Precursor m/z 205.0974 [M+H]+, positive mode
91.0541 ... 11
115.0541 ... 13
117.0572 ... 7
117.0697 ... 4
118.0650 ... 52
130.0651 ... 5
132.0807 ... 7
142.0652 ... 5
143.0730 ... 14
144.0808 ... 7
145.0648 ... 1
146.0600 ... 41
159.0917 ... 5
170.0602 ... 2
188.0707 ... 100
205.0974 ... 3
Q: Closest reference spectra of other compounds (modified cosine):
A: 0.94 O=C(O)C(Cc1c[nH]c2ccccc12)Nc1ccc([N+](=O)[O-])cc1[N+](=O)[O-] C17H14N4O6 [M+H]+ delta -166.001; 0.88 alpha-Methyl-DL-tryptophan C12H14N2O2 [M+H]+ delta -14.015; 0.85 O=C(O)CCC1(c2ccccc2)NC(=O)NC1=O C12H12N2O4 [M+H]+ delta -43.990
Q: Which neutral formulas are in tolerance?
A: C11H12N2O2 (+1.2 ppm), C8H13FN2O3 (-4.4 ppm)
Q: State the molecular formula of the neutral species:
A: C11H12N2O2
Q: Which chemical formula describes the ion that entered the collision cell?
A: C11H13N2O2+
Q: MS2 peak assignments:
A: 188.0707 C11H10NO2+; 143.0730 C10H9N+; 118.0650 C8H8N+
Q: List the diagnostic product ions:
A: 159.0917 = tryptophan immonium, 130.0651 = indolylmethyl (quinolinium)
Q: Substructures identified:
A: carboxylic acid, primary amine, benzene ring, indole
Q: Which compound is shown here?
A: tryptophan
Q: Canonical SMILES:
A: NC(Cc1c[nH]c2ccccc12)C(=O)O
Q: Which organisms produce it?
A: Atractylodes lancea, Solanum lycopersicum and 30 more
Q: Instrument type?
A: Orbitrap ID-X
Q: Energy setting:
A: stepped or merged NCE 15/20/60
